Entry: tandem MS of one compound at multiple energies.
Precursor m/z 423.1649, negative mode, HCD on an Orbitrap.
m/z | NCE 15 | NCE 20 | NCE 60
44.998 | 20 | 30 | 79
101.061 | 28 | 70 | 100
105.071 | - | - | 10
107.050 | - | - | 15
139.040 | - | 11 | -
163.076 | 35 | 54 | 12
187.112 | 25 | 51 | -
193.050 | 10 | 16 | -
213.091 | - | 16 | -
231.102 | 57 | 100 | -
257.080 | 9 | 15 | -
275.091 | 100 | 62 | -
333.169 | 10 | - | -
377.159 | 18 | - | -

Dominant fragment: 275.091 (C15H15O5-) at low energy, 101.061 (C5H9O2-) at high energy.
Adduct: [M+HCOO]-
Fragments: 377.159 C20H25O7-, 333.169 C19H25O5-, 275.091 C15H15O5-, 257.080 C15H13O4-, 231.102 C14H15O3-, 213.091 C14H13O2-, 193.050 C10H9O4-, 187.112 C13H15O-
Formula: C20H26O7
Class: Lipids and lipid-like molecules > Prenol lipids > Terpene lactones
Smiles: C=C1C(=O)OC2C1CC(=O)C(C)C(O)(C(=O)C=CC)C2OC(=O)C(C)CC
Reported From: Ratibida columnifera
